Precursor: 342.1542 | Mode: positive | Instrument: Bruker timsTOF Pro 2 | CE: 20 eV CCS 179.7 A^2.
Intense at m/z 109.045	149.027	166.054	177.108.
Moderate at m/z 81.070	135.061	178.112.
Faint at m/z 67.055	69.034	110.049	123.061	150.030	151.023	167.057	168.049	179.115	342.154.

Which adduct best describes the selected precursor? [M+H]+
Enter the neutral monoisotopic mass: 341.1461
Formula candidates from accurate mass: C11H24ClN5O5 (+1.0 ppm), C17H24FNO3S (+2.4 ppm), C17H19N5O3 (-5.5 ppm); 43 CHNOPSFCl formulas within 10 ppm
Suggest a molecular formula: C17H24FNO3S
MS2 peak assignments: 177.108 C12H14F+, 166.054 C5H12NO3S+, 149.027 C5H9O3S+, 135.061 C9H8F+, 109.045 C7H6F+, 81.070 C6H9+
Indicative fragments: 109.045 = fluorobenzyl
Canonical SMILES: c1cccc(C(NC(=O)C(C)CS(C)(=O)=O)C2CCCC2)c1F
Proper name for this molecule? N-[cyclopentyl(2-fluorophenyl)methyl]-3-methanesulfonyl-2-methylpropanamide
